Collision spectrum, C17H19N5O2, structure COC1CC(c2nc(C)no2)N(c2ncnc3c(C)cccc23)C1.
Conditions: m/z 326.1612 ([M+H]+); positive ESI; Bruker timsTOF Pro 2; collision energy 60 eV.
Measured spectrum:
High [above 30% of base peak]: 184.088,143.061,172.088. Mid [5-30%]: 185.086,157.070,145.077,116.050,210.103,158.084,170.071,169.067,186.068.
Collision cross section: 177.3
